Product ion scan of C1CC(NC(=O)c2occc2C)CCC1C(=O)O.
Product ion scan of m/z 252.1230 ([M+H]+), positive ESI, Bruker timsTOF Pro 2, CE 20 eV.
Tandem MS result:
large, over 30%: 109.0292 126.0554
medium, 5 to 30%: 81.0707 206.1180 234.1130 252.1237
small, up to 5%: 109.0656
